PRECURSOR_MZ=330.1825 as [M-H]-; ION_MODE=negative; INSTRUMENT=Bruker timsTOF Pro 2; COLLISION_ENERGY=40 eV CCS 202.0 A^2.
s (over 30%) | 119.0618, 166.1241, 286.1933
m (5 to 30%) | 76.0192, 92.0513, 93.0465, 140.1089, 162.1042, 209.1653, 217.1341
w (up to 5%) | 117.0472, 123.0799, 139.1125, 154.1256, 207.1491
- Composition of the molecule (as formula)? C18H25N3O3
- functional_groups: carboxylic acid, amide, aniline nitrogen, pyridine, piperazine
- Annotated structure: C1CN(C(=O)C2CC2C(C)(C)C)CCN1c1ccc(C(=O)O)cn1
